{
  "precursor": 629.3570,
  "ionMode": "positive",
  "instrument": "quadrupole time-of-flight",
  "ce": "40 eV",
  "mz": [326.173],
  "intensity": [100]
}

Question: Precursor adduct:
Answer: [2M+Na]+
Question: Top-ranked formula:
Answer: C18H25NO3
